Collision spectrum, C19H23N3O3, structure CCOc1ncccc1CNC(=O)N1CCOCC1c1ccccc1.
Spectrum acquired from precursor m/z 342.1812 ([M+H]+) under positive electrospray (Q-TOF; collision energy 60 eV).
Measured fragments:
70.030	9	C3H4NO+
78.035	13	C5H4N+
80.050	63	C5H6N+
91.055	11	C7H7+
92.050	8	C6H6N+
103.055	16	C8H7+
108.045	100	C6H6NO+
128.050	13	C9H6N+
CCS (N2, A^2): 180.9
